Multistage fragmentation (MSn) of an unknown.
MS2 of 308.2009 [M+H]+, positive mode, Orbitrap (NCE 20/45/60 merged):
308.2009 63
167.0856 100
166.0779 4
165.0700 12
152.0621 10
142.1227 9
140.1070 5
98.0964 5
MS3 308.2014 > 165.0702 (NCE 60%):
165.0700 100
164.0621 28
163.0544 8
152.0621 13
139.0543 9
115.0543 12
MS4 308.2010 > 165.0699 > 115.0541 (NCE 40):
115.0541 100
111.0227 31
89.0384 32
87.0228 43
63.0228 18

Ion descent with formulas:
C21H26NO+ -(C8H17NO)-> C13H9+ -(C4H2)-> C9H7+
Question: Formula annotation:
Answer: C21H25NO
Question: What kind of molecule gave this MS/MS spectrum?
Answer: Benzene and substituted derivatives / Diphenylmethanes
Question: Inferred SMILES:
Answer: CN1C2CCC1CC(OC(c1ccccc1)c1ccccc1)C2
Question: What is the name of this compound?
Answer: benztropine
